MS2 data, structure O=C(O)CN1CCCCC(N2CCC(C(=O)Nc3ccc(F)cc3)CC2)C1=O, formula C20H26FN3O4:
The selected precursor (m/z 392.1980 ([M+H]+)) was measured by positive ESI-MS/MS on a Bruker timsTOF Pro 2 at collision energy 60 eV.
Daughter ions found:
```
mass 70.066, rel 20
mass 82.066, rel 26
mass 96.081, rel 25
mass 98.097, rel 100
mass 100.113, rel 63
mass 110.040, rel 20
mass 122.096, rel 70
mass 142.087, rel 69
```
Ion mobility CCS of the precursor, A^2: 197.6
